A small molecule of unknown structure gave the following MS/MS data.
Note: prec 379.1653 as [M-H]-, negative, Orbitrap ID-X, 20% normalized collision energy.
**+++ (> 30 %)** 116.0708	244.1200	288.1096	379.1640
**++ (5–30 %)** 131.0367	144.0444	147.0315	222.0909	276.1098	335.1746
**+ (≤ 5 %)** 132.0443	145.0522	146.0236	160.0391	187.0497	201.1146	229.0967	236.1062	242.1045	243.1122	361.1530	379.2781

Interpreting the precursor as [M-H]- gives M = 379.1653 + 1.0073, i.e. 380.1726 Da.
Formula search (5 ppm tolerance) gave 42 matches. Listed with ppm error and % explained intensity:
C12H22F2N8O4 -1.7 ppm, 87%
C22H24N2O4 -2.7 ppm, 100%
C13H26FN6O4P -3.0 ppm, 89%
C15H24N8O2S -4.5 ppm, 99%
A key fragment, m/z 361.1530, matches C22H21N2O3- derived from C22H24N2O4 and has no counterpart in C15H24N8O2S.
Fragment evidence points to C22H24N2O4; deviation -2.7 ppm, 12 rings plus double bonds.
Main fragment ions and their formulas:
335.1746 C21H23N2O2-, loss of carbon dioxide (CO2)
288.1096 C15H16N2O4-, loss of C7H7
276.1098 C14H16N2O4-, loss of C8H7
244.1200 C14H16N2O2-, loss of C8H7O2
144.0444 C9H6NO-, loss of C13H17NO3
131.0367 C8H5NO-, loss of C14H18NO3
116.0708 C5H10NO2-, loss of C17H13NO2
Substructures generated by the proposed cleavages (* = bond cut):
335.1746 *C(NC(=O)Cn1ccc2cc(OCc3ccccc3)ccc21)C(C)C
288.1096 *Oc1ccc2c(ccn2CC(=O)NC(C(=O)O)C(C)C)c1
244.1200 *Oc1ccc2c(ccn2CC(=O)NC(*)C(C)C)c1
131.0367 *Oc1ccc2c(ccn2*)c1
Pretty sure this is CC(C)C(NC(=O)Cn1ccc2cc(OCc3ccccc3)ccc21)C(=O)O - formula checks out as C22H24N2O4.
